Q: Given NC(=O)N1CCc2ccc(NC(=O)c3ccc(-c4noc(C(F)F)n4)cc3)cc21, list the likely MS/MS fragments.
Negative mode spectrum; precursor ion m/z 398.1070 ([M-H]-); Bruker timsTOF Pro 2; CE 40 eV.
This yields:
mz,intensity
116.0374,9
117.0459,15
119.0057,41
157.0430,3
159.0566,33
195.0364,6
249.0910,25
275.0930,100
276.1021,18
277.1095,31
355.1007,32
356.1092,4
Collision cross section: 220.6
